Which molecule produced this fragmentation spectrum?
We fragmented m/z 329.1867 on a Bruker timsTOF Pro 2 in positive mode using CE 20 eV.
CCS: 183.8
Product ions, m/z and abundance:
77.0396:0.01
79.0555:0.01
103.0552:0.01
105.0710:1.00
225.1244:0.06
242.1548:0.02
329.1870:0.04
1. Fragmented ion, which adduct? [M+H]+
2. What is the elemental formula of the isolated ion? C19H25N2O3+
3. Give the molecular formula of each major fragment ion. 225.1244 C11H17N2O3+, 105.0710 C8H9+
4. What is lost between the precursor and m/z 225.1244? C8H8
5. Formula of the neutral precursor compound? C19H24N2O3
6. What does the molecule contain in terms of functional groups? amide; alcohol; benzene ring
7. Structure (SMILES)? Cc1ccc(CN(CCO)C(=O)c2coc(C3CCCC3)n2)cc1
